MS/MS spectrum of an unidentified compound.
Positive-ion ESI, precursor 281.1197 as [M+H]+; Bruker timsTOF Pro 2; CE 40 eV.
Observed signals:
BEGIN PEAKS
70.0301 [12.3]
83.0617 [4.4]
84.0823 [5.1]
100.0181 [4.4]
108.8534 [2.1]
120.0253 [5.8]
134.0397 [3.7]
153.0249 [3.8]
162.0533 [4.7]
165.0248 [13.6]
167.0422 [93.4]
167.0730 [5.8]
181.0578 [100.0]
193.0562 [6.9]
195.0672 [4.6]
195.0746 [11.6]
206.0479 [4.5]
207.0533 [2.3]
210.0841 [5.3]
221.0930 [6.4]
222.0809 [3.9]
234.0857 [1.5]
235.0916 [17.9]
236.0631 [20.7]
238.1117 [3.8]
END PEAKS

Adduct [M+H]+ -> M = 281.1197 - 1.0073 = 280.1124 Da
Mass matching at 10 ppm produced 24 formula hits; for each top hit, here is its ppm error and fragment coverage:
C10H21ClN4OS -0.1 ppm, 50%
C9H21N4O2PS +0.5 ppm, 25%
C13H14F2N4O -4.1 ppm, 90%
C8H20N6OS2 -5.6 ppm, 79%
C10H15F3N4O2 -8.2 ppm, 75%
Formula C13H14F2N4O matches the most product ion signal (-4.1 ppm, 8 rings plus double bonds).
Annotated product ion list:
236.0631 C11H8F2N3O+, loss of C2H7N
235.0916 C12H11F2N3+, loss of CH4NO
210.0841 C10H10F2N3+, loss of C3H5NO
193.0562 C10H7F2N2+, loss of C3H8N2O
181.0578 C9H7F2N2+, loss of C4H8N2O
167.0422 C8H5F2N2+, loss of C5H10N2O
165.0248 C8H3F2N2+, loss of C5H12N2O
84.0823 C5H10N+, loss of C8H5F2N3O
70.0301 C3H4NO+, loss of C10H11F2N3
Substructures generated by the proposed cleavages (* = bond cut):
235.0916 *N1CCCN(c2c(F)cc(C#N)cc2F)CC1
Formula C13H14F2N4O - structure Fc1cc(C#N)cc(F)c1N1CCCN(C(N)=O)CC1.
